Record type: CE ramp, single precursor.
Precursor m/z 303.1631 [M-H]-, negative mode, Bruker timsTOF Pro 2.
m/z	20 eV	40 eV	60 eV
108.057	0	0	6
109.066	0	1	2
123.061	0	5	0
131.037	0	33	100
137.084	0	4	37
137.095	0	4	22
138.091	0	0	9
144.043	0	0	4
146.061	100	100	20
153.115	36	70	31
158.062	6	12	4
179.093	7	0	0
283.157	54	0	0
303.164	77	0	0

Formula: C16H21FN4O
Smiles: CC(C(=O)NCc1n[nH]c(C(C)(C)C)n1)c1ccccc1F
